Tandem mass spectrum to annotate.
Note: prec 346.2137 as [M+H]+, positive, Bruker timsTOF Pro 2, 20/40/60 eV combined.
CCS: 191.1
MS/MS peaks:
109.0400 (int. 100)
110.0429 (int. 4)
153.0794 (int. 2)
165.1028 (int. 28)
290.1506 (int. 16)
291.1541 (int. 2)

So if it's [M+H]+, the molecule itself is 346.2137 - 1.0073 = 345.2064 Da.
26 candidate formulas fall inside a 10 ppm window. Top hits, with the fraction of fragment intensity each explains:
C12H27N9OS +1.4 ppm, 96%
C19H27N3O3 +3.4 ppm, 96%
C14H28ClN7O +5.9 ppm, 96%
C13H28N7O2P +6.4 ppm, 96%
C12H24FN9O2 +7.9 ppm, 96%
Equal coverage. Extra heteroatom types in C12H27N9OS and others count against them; C19H27N3O3 stands (+3.4 ppm, RDBE 8).
Main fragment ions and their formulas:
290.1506 C15H20N3O3+, loss of butene (C4H8)
165.1028 C9H13N2O+, loss of C10H15NO2
109.0400 C5H5N2O+, loss of C14H23NO2
We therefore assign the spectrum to CCOc1ccc(OCC)c(NC(=O)c2cnn(C(C)(C)C)c2C)c1, a compound of formula C19H27N3O3.
